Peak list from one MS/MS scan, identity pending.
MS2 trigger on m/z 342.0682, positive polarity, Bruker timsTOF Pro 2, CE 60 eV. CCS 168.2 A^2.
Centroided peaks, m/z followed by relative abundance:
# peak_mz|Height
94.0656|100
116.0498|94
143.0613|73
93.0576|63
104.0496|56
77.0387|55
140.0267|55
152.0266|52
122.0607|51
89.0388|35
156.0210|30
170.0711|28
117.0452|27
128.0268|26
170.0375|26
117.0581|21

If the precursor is [M+H]+, then M = 342.0682 - 1.0073 = 341.0609 Da.
Mass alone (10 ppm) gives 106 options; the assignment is C14H16ClN3O3S, error +2.4 ppm, RDBE 8.
Sub-formulas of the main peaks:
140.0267 C7H7ClN+, loss of C7H10N2O3S
104.0496 C7H6N+, loss of C7H11ClN2O3S
94.0656 C6H8N+, loss of C8H9ClN2O3S
93.0576 C6H7N+, loss of C8H10ClN2O3S
77.0387 C6H5+, loss of C8H12ClN3O3S; phenyl
Putative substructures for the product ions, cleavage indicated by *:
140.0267 *Cc1cccc(N*)c1Cl
These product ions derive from O=S(=O)(Nc1cccc(CO)c1Cl)c1ccnn1C1CCC1, molecular formula C14H16ClN3O3S.
